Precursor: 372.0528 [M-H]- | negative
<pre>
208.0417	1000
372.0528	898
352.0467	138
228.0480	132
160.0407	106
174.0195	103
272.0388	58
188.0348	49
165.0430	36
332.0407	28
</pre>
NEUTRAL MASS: 373.0596
CANDIDATE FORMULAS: C22H7N5O2 (+0.3 ppm), C16H14F3NO4S (+1.4 ppm), C13H22Cl2FN3S2 (-4.1 ppm), C19H11N5O2S (-8.8 ppm); 145 CHNOPSFCl formulas within 10 ppm
FORMULA: C16H14F3NO4S
PRECURSOR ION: C16H13F3NO4S-
NEUTRAL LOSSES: FH (hydrogen fluoride) to 352.0467
SMILES: COC(=O)c1ccc(NC(=O)Cc2ccsc2)c(OCC(F)(F)F)c1
NAME: methyl 4-[2-(thiophen-3-yl)acetamido]-3-(2,2,2-trifluoroethoxy)benzoate
INSTRUMENT: Bruker timsTOF Pro 2
COLLISION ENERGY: 20 eV
CCS: 183.3
